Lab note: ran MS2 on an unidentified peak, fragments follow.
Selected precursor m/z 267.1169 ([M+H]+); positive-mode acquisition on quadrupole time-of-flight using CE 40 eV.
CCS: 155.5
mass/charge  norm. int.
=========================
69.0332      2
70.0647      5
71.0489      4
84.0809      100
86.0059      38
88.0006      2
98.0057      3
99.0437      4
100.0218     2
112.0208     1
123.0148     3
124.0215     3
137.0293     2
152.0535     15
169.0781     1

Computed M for [M+H]+: 267.1169 - 1.0073 = 266.1096
There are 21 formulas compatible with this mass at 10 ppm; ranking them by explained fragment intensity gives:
C13H18N2O2S +2.7 ppm, 98%
C10H16F2N2O4 +6.8 ppm, 98%
C10H19FN2O3S -1.6 ppm, 87%
C8H19ClN6S +5.9 ppm, 84%
The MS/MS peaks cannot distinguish C13H18N2O2S from C10H16F2N2O4. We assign C13H18N2O2S (+2.7 ppm error, RDBE 6).
The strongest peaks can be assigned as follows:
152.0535 C8H10NS+, loss of C5H9NO2
86.0059 C3H4NS+, loss of C10H15NO2
84.0809 C5H10N+, loss of C8H9NO2S; tetrahydropyridinium (piperidine type)
71.0489 C4H7O+, loss of C9H12N2OS
70.0647 C4H8N+, loss of C9H11NO2S
The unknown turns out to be 1-(oxolane-3-carbonyl)-2-(1,3-thiazol-2-yl)piperidine; its formula is C13H18N2O2S and its SMILES is O=C(C1CCOC1)N1CCCCC1c1nccs1.
